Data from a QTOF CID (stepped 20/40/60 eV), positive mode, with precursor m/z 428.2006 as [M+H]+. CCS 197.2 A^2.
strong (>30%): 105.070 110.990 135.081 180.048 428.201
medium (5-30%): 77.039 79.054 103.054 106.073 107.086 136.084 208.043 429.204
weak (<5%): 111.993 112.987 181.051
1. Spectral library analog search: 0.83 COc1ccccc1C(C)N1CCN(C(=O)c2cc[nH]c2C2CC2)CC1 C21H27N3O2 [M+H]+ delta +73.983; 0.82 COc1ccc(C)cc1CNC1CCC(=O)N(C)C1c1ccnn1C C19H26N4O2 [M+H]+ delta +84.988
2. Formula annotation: C23H29N3O3S
3. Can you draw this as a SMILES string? COc1ccc(C)cc1CN1CCN(C(=O)C2CCCN2C(=O)c2cccs2)CC1
